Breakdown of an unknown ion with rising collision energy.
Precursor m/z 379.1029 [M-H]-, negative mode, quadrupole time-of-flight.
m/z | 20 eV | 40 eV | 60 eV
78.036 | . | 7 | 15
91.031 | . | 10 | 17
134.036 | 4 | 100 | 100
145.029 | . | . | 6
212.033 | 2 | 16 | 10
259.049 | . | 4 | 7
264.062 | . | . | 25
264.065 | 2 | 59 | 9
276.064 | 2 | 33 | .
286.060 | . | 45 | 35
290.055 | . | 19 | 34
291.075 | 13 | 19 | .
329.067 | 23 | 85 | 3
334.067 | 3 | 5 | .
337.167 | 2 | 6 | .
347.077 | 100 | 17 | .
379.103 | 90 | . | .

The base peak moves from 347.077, C16H10F3N4O2-, at the lowest energy to 134.036, C6H4N3O-, at the highest.
Label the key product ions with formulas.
347.077 C16H10F3N4O2-; 329.067 C16H8F3N4O-; 212.033 C10H5F3NO-; 134.036 C6H4N3O-
Which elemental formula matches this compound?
C17H15F3N4O3
Which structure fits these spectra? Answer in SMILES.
FC(F)(F)c1cccc(C(COC)NC(=O)c2ccc3n[nH]c(=O)n3c2)c1
